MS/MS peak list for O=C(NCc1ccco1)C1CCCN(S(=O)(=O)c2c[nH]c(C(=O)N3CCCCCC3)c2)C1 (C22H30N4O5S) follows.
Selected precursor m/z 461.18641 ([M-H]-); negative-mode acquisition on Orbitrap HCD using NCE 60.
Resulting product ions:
#m/z (Th)	intensity
41.99796	8
64.01859	11
68.01346	6
96.00827	5
109.03984	2
165.10206	8
190.10973	100
191.11752	11
193.09682	3
206.10461	19
254.07151	8
255.07906	2
